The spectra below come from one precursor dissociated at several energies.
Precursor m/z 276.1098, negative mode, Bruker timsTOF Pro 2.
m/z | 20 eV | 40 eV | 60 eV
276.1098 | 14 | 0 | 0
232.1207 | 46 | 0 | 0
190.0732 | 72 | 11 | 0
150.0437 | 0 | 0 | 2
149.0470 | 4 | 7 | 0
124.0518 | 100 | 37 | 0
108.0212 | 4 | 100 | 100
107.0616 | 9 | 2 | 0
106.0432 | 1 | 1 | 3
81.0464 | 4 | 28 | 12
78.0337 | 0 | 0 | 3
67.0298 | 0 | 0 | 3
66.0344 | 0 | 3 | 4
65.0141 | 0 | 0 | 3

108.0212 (C4H2N3O-) becomes the base peak at high energy, while 124.0518 (C5H6N3O-) holds that role at low energy.
{"adduct": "[M-H]-", "fragments": "232.1207 C11H14N5O-; 190.0732 C8H8N5O-; 124.0518 C5H6N3O-; 108.0212 C4H2N3O-; 81.0464 C4H5N2-", "formula": "C12H15N5O3", "smiles": "C(C)(C)(C(=O)O)n1ccc(NC(=O)c2cc(C)[nH]n2)n1"}
